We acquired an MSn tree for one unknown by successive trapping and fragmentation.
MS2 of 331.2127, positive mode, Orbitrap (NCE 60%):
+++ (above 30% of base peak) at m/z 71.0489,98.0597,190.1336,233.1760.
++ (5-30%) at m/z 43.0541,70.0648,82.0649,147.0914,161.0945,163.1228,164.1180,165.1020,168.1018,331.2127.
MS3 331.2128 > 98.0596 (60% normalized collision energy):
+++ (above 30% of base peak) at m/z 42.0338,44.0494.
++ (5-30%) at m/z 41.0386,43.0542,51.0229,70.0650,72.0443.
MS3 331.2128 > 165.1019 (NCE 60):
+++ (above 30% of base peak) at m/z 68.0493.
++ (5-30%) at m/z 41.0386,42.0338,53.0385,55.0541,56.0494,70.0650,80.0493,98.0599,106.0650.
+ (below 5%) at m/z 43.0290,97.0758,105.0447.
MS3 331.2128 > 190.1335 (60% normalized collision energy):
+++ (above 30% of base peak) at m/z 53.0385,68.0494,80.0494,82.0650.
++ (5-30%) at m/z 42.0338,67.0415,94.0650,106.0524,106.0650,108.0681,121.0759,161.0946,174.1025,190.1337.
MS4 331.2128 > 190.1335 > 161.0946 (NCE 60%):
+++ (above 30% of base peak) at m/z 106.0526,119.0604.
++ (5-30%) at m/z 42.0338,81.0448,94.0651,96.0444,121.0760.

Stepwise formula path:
C18H27N4O2+ -(C13H19N3O)-> C5H8NO+
C18H27N4O2+ -(C9H14N2O)-> C9H13N2O+
C18H27N4O2+ -(C7H11NO2)-> C11H16N3+ -(C2H5)-> C9H11N3+
Q: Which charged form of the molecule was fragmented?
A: [M+H]+
Q: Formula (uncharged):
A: C18H26N4O2
Q: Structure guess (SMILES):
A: Cc1nc(C2CC2)nc(N2CCN(C(=O)C3CCCO3)CC2)c1C
